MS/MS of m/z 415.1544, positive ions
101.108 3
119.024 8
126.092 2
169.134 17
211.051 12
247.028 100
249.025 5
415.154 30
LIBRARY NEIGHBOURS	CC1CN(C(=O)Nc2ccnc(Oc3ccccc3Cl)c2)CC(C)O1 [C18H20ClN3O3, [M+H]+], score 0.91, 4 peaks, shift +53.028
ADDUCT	[M+H]+
CANDIDATE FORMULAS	C16H26ClF3N4OS (+0.8 ppm), C18H32ClFO3S2 (+1.4 ppm), C21H23ClN4O3 (+3.0 ppm), C15H30N2O7S2 (-5.6 ppm), C14H28ClFN6OS2 (+7.9 ppm); 179 CHNOPSFCl formulas within 10 ppm
FORMULA	C21H23ClN4O3
PRECURSOR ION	C21H24ClN4O3+
FRAGMENTS	211.051 C12H7N2O2+; 169.134 C9H17N2O+; 119.024 C6H3N2O+; 101.108 C5H13N2+
RDBE	12
GROUPS	amide; urea; benzene ring; pyridine; aryl chloride
SMILES	O=C(Nc1ccnc(Oc2ccccc2Cl)c1)N1CCCN(C(=O)C2CC2)CC1
INSTRUMENT	Bruker timsTOF Pro 2
COLLISION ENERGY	20/40/60 eV combined
CCS	194.2
